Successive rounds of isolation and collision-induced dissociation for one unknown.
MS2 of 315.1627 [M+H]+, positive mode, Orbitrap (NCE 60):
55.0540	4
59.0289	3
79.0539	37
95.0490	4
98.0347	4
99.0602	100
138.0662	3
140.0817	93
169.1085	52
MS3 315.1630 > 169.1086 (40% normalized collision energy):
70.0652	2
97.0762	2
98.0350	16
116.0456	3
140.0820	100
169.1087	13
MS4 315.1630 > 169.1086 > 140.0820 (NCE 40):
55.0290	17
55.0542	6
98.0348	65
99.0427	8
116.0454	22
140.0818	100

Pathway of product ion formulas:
C14H21F2N4O2+ -(C7H8F2O)-> C7H13N4O+ -(CH3N)-> C6H10N3O+
formula	C14H20F2N4O2
smiles	O=C(C1CCC(F)(F)CC1)N1CCCC(c2nc(=O)[nH][nH]2)C1
